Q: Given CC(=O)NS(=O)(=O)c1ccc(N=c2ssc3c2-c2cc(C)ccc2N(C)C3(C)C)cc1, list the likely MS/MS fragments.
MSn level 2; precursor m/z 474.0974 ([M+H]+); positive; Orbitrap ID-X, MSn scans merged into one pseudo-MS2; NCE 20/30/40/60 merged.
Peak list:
128.0621 (9), 185.1201 (5), 195.0917 (10), 196.0995 (19), 211.1231 (100), 213.0608 (6), 220.0250 (20), 228.0842 (6), 246.0405 (24), 261.0639 (30), 409.1461 (12), 474.0980 (19)
